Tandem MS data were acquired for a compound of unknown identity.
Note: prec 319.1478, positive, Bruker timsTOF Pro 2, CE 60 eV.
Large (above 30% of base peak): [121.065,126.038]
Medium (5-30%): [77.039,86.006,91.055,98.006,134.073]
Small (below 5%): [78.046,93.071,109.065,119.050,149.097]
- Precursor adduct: [M+H]+
- Formula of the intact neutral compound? C17H22N2O2S
- Enter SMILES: CCC(C(=O)NC(C)(C)c1nccs1)c1ccc(OC)cc1
